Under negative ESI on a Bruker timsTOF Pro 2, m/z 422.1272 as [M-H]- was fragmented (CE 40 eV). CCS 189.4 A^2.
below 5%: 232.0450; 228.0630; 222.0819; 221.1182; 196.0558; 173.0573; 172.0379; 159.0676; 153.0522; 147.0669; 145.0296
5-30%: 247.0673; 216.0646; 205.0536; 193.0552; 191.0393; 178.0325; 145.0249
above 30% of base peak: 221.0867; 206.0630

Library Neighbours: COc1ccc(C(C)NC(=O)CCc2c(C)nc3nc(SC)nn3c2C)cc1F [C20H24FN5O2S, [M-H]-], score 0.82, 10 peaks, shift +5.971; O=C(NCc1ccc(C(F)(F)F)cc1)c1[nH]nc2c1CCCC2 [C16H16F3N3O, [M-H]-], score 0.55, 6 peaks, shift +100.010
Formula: C19H20F3N5OS
Smiles: CSc1nc2nc(C)c(CCC(=O)NCc3cccc(C(F)(F)F)c3)c(C)n2n1
